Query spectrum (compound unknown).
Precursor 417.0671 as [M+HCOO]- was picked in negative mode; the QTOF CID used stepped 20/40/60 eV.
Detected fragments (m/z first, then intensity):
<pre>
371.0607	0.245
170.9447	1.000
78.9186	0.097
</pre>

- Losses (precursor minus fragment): CH2O2 (formic acid from the adduct) to 371.0607
- Molecular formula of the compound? C15H21BrN2O4
- 2D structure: CC(CNC(=O)N1CCOC(CO)C1)Oc1ccccc1Br
- Compound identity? N-[2-(2-bromophenoxy)propyl]-2-(hydroxymethyl)morpholine-4-carboxamide
